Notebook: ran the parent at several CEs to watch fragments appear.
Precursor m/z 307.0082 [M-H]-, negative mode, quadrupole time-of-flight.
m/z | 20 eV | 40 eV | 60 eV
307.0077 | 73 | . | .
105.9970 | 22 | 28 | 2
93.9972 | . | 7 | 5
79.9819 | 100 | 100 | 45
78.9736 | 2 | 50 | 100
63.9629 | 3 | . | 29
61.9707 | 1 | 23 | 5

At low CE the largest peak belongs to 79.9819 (H2NO2S-); by high CE, 78.9736 (HNO2S-) is largest.
Fragments: 105.9970 C2H4NO2S-, 79.9819 H2NO2S-, 78.9736 HNO2S-, 63.9629 O2S-, 61.9707 NOS-
Formula: C11H14Cl2N2O2S
Smiles: NS(=O)(=O)CCN1CCc2cc(Cl)cc(Cl)c2C1
